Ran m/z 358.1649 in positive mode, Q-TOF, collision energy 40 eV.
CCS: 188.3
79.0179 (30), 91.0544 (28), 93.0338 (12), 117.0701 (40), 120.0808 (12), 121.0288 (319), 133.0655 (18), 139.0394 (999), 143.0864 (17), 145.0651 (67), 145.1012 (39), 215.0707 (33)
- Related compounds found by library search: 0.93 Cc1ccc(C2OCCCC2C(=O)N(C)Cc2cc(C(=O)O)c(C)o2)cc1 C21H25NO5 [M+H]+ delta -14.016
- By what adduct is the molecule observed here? [M+H]+
- Which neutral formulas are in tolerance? C20H23NO5 (0.0 ppm), C13H20FN7O4 (+4.3 ppm), C13H28FN3O3S2 (+5.6 ppm), C12H23F3N5O2P (+9.7 ppm); 59 CHNOPSFCl formulas within 10 ppm
- Neutral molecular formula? C20H23NO5
- Which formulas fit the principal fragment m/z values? 215.0707 C13H11O3+; 145.1012 C11H13+; 145.0651 C10H9O+; 139.0394 C7H7O3+; 121.0288 C7H5O2+; 117.0701 C9H9+
- Do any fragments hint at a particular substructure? 91.0544 = benzyl/tropylium
- Which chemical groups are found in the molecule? carboxylic acid, amide, benzene ring, furan
- Best-matching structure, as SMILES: Cc1oc(CN(C)C(=O)C2CCCOC2c2ccccc2)cc1C(=O)O
